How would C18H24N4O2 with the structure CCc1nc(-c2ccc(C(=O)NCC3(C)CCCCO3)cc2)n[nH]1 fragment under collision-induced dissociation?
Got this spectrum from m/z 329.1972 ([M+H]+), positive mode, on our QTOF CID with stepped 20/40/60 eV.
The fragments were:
strong (>30%): 172.0873 [C10H10N3+] 200.0826 [C11H10N3O+] 329.1974 [C18H25N4O2+]
medium (5-30%): 117.0453 217.1091 [C11H13N4O+]
weak (<5%): 90.0341 [C6H4N+] 157.0638 [C11H9O+] 174.1028 [C10H12N3+]
